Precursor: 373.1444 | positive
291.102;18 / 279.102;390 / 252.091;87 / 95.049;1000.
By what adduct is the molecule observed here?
[M+H]+
What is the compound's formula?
C17H20N6O2S
Q: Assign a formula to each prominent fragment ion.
279.102 C11H15N6OS+, 95.049 C6H7O+
Identify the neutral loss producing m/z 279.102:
C6H6O
Functional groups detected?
amide; thioether; furan; pyrazole; pyrimidine
Which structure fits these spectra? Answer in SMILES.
Cc1ccc(CNC(=O)c2nc(N3CCSCC3)c3cnn(C)c3n2)o1
Which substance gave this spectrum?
1-METHYL-N-[(5-METHYLFURAN-2-YL)METHYL]-4-(THIOMORPHOLIN-4-YL)-1H-PYRAZOLO[3,4-D]PYRIMIDINE-6-CARBOXAMIDE
Instrument:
Orbitrap ID-X
Which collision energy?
30% (normalized)
